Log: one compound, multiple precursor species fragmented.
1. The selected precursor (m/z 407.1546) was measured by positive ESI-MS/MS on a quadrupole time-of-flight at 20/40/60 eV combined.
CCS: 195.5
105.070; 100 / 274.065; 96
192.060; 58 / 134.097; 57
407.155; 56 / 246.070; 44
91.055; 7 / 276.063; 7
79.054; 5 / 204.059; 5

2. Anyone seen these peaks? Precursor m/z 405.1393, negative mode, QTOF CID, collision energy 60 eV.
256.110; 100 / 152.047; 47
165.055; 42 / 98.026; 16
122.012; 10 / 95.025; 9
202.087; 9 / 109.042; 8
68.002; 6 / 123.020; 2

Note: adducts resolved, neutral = 406.1473 from 407.1546 as [M+H]+, 406.1466 from 405.1393 as [M-H]-.
1. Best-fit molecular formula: C22H22N4O2S
2. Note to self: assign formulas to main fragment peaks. from the [M-H]- precursor, 202.087 C12H12NO2-, 109.042 C5H5N2O-, 98.026 C4H4NO2-, 95.025 C4H3N2O-
3. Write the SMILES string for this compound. O=C(Nc1nnc(Cc2ccccc2)s1)C1CC(=O)N(CCc2ccccc2)C1
